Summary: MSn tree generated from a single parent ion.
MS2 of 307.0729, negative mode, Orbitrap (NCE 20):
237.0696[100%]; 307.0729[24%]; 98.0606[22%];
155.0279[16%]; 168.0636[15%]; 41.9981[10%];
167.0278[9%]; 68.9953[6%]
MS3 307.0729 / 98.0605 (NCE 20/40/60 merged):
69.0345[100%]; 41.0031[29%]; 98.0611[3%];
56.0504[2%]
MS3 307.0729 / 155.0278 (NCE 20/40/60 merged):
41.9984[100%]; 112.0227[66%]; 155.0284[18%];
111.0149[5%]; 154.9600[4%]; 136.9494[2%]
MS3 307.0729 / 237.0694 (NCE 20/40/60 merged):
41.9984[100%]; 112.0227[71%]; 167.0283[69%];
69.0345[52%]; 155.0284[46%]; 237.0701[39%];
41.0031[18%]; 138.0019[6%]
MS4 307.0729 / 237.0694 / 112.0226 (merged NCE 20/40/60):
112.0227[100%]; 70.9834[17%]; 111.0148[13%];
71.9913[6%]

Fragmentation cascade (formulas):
C12H14F3N2O2S-, minus C7H6F3NOS gives C5H8NO-
C12H14F3N2O2S-, minus C6H7F3O gives C6H7N2OS-
C12H14F3N2O2S-, minus CHF3 gives C11H13N2O2S-, minus C6H7NO2 gives C5H6NS-
Question: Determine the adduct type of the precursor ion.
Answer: [M-H]-
Question: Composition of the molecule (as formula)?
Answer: C12H15F3N2O2S
Question: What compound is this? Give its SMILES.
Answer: Cc1cscc1NC(=O)N1CCC(O)(C(F)(F)F)CC1
